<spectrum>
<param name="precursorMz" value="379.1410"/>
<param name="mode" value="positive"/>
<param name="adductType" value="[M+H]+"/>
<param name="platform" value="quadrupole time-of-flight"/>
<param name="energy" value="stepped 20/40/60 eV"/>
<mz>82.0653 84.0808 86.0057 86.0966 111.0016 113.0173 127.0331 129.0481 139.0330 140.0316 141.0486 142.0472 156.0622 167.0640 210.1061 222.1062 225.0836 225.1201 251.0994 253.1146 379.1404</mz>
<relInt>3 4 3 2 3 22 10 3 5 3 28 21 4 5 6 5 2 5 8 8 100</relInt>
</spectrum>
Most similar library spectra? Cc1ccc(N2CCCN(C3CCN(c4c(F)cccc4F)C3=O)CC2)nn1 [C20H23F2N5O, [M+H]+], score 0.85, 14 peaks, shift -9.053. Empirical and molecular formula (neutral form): C18H20F2N4OS. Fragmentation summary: 253.1146 C13H15F2N2O+; 251.0994 C13H13F2N2O+; 222.1062 C11H16N3S+; 210.1061 C10H16N3S+; 167.0640 C8H11N2S+; 142.0472 C7H6F2N+; 141.0486 C6H9N2S+; 113.0173 C4H5N2S+. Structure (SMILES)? O=C1C(N2CCCN(c3nccs3)CC2)CCN1c1c(F)cccc1F.
